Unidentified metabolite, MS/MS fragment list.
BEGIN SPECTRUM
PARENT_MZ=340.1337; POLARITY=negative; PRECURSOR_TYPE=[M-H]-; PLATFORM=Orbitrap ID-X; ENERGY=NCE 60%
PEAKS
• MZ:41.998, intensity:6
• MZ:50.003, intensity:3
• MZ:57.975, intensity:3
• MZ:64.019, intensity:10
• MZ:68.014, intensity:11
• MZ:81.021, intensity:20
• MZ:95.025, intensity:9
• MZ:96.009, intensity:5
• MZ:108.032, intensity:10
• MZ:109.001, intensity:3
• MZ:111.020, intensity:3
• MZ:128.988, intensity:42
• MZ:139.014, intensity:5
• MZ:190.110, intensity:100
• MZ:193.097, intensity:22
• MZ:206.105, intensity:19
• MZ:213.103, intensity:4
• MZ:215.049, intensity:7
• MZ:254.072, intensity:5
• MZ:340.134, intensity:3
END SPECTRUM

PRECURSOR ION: C15H22N3O4S-
FRAGMENTS: 190.110 C11H14N2O-, 128.988 C4H3NO2S-, 108.032 C5H4N2O-, 81.021 C4H3NO-, 68.014 C3H2NO-
FORMULA: C15H23N3O4S
SMILES: N1(S(=O)(=O)c2c[nH]c(C(=O)NC3CCCCC3)c2)CCOCC1
